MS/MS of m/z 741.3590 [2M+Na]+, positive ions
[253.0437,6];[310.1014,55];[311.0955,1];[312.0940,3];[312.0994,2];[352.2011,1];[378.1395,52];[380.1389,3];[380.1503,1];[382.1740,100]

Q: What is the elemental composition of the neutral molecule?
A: C19H25N3O4
Q: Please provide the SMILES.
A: Cc1ocnc1C(=O)N1CCC2(C1)CN(C(=O)C1C3CCCC31)CCO2
Q: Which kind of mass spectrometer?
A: Bruker timsTOF Pro 2
Q: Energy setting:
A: 20/40/60 eV combined
Q: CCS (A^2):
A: 261.9
